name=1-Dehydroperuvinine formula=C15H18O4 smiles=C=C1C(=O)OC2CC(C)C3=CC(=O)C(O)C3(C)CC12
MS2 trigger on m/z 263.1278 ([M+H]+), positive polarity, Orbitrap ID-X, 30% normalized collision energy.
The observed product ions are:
mass=43.0178;height=27 "C2H3O+"|mass=161.0962;height=9 "C11H13O+"|mass=174.0685;height=3 "C11H10O2+"|mass=189.0912;height=14 "C12H13O2+"|mass=191.0707;height=6 "C11H11O3+"|mass=205.0865;height=5 "C12H13O3+"|mass=206.0942;height=100 "C12H14O3+"|mass=221.1179;height=54 "C13H17O3+"|mass=233.0815;height=7 "C13H13O4+"|mass=245.1174;height=5 "C15H17O3+"|mass=263.1285;height=8 "C15H19O4+"
